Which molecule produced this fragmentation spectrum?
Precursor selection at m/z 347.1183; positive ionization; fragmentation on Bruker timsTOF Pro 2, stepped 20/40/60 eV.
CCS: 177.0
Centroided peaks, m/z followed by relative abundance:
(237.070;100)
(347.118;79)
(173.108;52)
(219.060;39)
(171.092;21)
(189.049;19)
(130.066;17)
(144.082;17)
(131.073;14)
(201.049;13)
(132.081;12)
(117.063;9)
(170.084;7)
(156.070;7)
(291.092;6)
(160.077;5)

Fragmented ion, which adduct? [M+H]+
Formula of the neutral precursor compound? C16H18N4O3S
Which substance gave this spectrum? 3-({[1-(2,4-dimethylphenyl)-1H-imidazol-2-yl]sulfonyl}methyl)-5-ethyl-1,2,4-oxadiazole
Which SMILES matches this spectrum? CCc1nc(CS(=O)(=O)c2nccn2-c2ccc(C)cc2C)no1
